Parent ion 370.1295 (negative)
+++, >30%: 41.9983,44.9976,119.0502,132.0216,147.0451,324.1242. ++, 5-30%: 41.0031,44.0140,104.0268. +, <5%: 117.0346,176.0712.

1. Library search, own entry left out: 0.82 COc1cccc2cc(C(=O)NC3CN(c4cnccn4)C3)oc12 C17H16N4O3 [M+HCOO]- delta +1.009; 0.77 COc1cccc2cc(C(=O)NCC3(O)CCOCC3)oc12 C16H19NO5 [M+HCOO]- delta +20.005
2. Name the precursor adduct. [M+HCOO]-
3. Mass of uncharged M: 325.1314
4. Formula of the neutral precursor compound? C19H19NO4
5. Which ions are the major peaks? 324.1242 C19H18NO4-, 147.0451 C9H7O2-, 132.0216 C8H4O2-, 119.0502 C8H7O-, 104.0268 C7H4O-, 44.0140 CH2NO-, 41.9983 CNO-, 41.0031 C2HO-
6. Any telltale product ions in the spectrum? 41.9983 = cyanate
7. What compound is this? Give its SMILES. COc1cccc2cc(C(=O)NCCC(O)c3ccccc3)oc12
8. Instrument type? Orbitrap ID-X, MSn scans merged into one pseudo-MS2
9. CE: merged NCE 15/20/40/60
